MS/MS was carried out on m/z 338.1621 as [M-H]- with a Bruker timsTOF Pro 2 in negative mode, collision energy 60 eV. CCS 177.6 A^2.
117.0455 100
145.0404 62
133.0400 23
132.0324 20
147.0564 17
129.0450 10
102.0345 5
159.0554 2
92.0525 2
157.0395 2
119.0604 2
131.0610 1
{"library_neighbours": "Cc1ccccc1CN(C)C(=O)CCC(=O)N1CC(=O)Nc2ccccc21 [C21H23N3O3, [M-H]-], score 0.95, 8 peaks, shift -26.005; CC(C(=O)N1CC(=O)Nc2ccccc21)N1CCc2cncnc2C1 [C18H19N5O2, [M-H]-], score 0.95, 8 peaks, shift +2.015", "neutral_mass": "339.1695", "formula": "C18H21N5O2", "precursor_ion": "C18H20N5O2-", "fragments": "145.0404 C8H5N2O-, 133.0400 C7H5N2O-, 117.0455 C7H5N2-", "smiles": "Cn1ccnc1C1CCCN1CC(=O)N1CC(=O)Nc2ccccc21"}
